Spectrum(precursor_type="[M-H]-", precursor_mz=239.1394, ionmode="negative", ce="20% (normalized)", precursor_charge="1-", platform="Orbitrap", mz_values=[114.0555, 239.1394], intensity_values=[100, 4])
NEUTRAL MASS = 240.1474
CANDIDATE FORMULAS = C7H21ClN6O (+0.6 ppm), C10H22F2N2S (-2.1 ppm), C12H20N2O3 (-3.0 ppm), C12H23ClF2 (+4.3 ppm); 5 CHNOPSFCl formulas within 5 ppm
FORMULA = C12H20N2O3
SMILES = O=C(O)C1CCCN1C(=O)NC1CCCCC1
NAME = 1-(cyclohexylcarbamoyl)pyrrolidine-2-carboxylic Acid
